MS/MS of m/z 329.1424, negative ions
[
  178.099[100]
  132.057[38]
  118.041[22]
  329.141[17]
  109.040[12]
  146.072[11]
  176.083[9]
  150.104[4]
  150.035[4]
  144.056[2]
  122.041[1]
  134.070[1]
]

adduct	[M-H]-
neutral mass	330.1492
formula	C17H19FN4O2
fragments	178.099 C9H12N3O-; 176.083 C9H10N3O-; 146.072 C8H8N3-; 132.057 C7H6N3-; 118.041 C6H4N3-
groups	urea; benzene ring; pyridine; morpholine; aryl fluoride
smiles	O=C(NCc1cccc(F)c1)Nc1cccnc1N1CCOCC1
name	3-[(3-fluorophenyl)methyl]-1-[2-(morpholin-4-yl)pyridin-3-yl]urea
instrument	Bruker timsTOF Pro 2
collision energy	20 eV
ccs	180.2
